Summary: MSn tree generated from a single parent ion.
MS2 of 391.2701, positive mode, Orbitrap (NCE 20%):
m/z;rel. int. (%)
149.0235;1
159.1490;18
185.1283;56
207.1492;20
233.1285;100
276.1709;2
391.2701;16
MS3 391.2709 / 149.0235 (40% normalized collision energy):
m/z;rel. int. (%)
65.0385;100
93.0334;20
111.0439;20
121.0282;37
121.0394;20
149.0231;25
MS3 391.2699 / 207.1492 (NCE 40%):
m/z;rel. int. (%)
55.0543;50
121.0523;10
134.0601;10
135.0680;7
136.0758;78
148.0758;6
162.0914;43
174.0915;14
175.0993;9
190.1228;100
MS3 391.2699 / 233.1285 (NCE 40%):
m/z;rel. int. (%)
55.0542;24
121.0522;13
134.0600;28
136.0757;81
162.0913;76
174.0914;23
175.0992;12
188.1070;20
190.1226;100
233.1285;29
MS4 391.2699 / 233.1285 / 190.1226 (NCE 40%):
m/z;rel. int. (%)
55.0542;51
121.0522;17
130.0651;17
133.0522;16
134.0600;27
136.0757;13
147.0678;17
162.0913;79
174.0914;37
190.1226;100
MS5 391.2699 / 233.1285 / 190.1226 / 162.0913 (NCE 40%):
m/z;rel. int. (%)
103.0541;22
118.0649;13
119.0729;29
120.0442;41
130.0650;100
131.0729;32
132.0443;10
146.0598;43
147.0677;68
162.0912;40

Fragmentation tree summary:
C21H35N4O3+, minus C9H16N2O2 gives C12H19N2O+
C21H35N4O3+, minus C8H18N2O gives C13H17N2O2+, minus CHNO gives C12H16NO+, minus C2H4 gives C10H12NO+
{"adduct": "[M+H]+", "formula": "C21H34N4O3", "smiles": "COc1ccccc1N1CCC(NC(=O)NCCN2CCOC(C)(C)C2)CC1"}
